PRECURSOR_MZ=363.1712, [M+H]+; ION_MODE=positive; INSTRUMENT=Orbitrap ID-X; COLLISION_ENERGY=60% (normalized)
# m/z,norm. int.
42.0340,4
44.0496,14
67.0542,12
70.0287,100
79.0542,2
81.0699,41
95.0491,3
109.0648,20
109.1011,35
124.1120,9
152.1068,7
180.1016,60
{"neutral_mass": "362.1642", "formula": "C19H23FN2O4", "fragments": "180.1016 C10H14NO2+; 152.1068 C9H14NO+; 124.1120 C8H14N+; 109.0648 C7H9O+; 81.0699 C6H9+; 70.0287 C3H4NO+; 67.0542 C5H7+; 44.0496 C2H6N+", "rdbe": "9", "groups": "amide, imide, benzene ring, aryl fluoride", "smiles": "CCOc1cc(F)ccc1NC(=O)C(C)N1C(=O)C2CCCCC2C1=O"}
